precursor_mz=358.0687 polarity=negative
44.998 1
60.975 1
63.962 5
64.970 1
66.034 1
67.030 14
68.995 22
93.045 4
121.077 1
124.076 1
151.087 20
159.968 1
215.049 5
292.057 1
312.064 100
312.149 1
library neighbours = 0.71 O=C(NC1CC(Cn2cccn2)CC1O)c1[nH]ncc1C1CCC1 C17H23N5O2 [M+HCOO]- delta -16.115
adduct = [M+HCOO]-
formula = C10H14F3N3O3S
rdbe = 4
smiles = O=S(=O)(NCC(F)(F)F)c1cnn(C2CCOCC2)c1
instrument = Orbitrap ID-X
collision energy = stepped or merged NCE 15/20/60
